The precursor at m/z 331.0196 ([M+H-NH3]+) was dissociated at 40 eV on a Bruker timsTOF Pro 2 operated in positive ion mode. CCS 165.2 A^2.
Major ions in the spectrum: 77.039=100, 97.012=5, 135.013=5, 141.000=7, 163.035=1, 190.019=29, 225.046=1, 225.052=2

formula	C15H13N3O3S2
smiles	NC(=O)CN(c1nc2ccccc2s1)S(=O)(=O)c1ccccc1
